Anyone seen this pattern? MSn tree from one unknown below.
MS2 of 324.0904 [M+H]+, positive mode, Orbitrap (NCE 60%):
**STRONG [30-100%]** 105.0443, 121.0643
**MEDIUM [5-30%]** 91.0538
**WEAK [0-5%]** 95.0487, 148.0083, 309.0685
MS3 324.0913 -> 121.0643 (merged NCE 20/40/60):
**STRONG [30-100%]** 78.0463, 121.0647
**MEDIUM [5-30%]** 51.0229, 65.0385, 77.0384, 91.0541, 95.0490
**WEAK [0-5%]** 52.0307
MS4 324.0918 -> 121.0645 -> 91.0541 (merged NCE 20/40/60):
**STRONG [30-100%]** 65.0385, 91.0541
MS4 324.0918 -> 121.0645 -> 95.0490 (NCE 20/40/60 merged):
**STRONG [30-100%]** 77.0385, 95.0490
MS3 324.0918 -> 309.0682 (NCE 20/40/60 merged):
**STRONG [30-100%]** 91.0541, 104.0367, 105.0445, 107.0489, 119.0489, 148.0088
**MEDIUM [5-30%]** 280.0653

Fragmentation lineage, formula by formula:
C16H14N5OS+ -(C8H5N5S)-> C8H9O+ -(CH2O)-> C7H7+
C16H14N5OS+ -(C8H5N5S)-> C8H9O+ -(C2H2)-> C6H7O+
C16H14N5OS+ -(CH3)-> C15H11N5OS+
Formula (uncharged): C16H13N5OS. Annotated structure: COc1ccc(Cc2nn3c(-c4cccnc4)nnc3s2)cc1.
